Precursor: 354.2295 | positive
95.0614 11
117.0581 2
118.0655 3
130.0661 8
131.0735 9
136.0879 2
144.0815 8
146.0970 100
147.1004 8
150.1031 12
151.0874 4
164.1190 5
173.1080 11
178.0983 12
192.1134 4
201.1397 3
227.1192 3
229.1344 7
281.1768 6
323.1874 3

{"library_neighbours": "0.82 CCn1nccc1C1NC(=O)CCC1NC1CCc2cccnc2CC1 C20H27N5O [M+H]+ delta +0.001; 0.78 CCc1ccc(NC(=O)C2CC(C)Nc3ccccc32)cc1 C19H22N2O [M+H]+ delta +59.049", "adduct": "[M+H]+", "neutral_mass": "353.2216", "candidate_formulas": "C17H36FNOS2 (0.0 ppm), C20H27N5O (+1.9 ppm), C12H31N7O3S (+3.7 ppm); 22 CHNOPSFCl formulas within 10 ppm", "formula": "C20H27N5O", "fragments": "178.0983 C9H12N3O+, 173.1080 C11H13N2+, 150.1031 C8H12N3+, 146.0970 C10H12N+, 95.0614 C5H7N2+", "smiles": "CN1C(=O)CCC(NC2CCc3cccnc3CC2)C1c1ccnn1C", "instrument": "Bruker timsTOF Pro 2", "collision_energy": "40 eV", "ccs": "180.5"}
